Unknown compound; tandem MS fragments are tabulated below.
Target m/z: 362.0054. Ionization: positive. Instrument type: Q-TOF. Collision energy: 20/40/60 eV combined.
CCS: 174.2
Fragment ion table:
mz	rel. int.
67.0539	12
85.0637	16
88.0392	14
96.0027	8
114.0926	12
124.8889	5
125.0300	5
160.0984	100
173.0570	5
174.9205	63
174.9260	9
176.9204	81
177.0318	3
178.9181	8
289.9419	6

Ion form [M+H]+; neutral M computed as 362.0054 - 1.0073 = 360.9981.
Elemental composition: C13H16BrNO4S, -0.6 ppm, RDBE 6.
Taking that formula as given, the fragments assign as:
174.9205 C5H4BrS+, loss of C8H13NO4
160.0984 C7H14NO3+, loss of C6H3BrOS
114.0926 C6H12NO+, loss of C7H5BrO3S
96.0027 C5H4S+, loss of C8H13BrNO4
88.0392 C3H6NO2+, loss of C10H11BrO2S
85.0637 C5H9O+, loss of C8H8BrNO3S
67.0539 C5H7+, loss of C8H10BrNO4S
Bond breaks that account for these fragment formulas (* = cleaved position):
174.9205 *Cc1ccc(Br)s1
160.0984 *N(CC(=O)O)C1CCOCC1
114.0926 *CN(*)C1CCOCC1
96.0027 *Cc1ccc(*)s1
We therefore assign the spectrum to Brc1ccc(CC(=O)N(CC(=O)O)C2CCOCC2)s1, a compound of formula C13H16BrNO4S.
